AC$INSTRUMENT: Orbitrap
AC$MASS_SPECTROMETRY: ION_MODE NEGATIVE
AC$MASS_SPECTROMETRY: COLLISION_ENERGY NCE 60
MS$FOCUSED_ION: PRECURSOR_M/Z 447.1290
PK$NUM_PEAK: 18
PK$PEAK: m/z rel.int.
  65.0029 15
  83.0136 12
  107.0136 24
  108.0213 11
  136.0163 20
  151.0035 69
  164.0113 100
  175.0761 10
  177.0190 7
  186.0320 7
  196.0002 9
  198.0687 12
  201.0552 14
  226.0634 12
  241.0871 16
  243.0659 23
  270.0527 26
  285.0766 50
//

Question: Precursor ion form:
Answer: [M-H]-
Question: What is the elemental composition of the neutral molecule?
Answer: C22H24O10
Question: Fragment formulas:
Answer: 285.0766 C16H13O5-, 270.0527 C15H10O5-, 243.0659 C14H11O4-, 241.0871 C15H13O3-, 164.0113 C8H4O4-, 151.0035 C7H3O4-, 136.0163 C7H4O3-, 107.0136 C6H3O2-
Question: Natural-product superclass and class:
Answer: Shikimates and Phenylpropanoids > Flavonoids > Flavanones
Question: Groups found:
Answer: ketone, phenol, alcohol, methoxy, glycoside, benzene ring
Question: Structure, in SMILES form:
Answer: COc1ccc(C2CC(=O)c3c(O)cc(OC4OC(CO)C(O)C(O)C4O)cc3O2)cc1
Question: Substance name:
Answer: Isosakuranin
Question: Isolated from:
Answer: Prunus verecunda, Prunus leveilleana, among others
